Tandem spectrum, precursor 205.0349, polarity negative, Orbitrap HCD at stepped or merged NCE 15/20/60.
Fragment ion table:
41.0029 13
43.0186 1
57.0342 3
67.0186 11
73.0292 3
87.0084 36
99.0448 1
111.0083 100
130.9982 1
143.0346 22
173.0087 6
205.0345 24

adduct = [M-H]-
formula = C7H10O7
smiles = COC(=O)CC(O)(CC(=O)O)C(=O)O
